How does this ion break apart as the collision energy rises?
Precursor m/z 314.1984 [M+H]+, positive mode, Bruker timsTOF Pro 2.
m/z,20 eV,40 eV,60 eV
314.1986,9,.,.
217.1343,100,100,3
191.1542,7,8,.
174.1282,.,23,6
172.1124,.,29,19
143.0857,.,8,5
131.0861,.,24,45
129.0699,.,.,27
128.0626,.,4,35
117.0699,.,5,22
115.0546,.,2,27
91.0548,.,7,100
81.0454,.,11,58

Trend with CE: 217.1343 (C13H17N2O+) dominant early, 91.0548 (C7H7+) dominant late.
Molecular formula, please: C17H23N5O
Top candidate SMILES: CN1CC(CNC(=O)NCc2cc[nH]n2)C(c2ccccc2)C1
